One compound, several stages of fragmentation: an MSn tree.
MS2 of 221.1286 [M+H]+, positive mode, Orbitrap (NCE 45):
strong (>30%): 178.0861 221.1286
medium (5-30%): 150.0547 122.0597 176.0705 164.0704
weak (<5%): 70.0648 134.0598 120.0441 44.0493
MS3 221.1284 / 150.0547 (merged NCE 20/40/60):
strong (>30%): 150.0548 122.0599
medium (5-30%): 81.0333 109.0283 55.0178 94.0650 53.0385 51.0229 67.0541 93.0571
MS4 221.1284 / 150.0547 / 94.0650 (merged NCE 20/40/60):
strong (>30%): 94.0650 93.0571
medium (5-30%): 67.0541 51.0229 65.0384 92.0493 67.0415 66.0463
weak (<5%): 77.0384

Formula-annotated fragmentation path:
C12H17N2O2+, minus C4H9N gives C8H8NO2+, minus C2O2 gives C6H8N+
Neutral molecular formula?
C12H16N2O2
Chemical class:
Organoheterocyclic compounds > Diazinanes > Piperazines
Compound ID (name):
Eltoprazine
SMILES:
c1cc2c(c(N3CCNCC3)c1)OCCO2
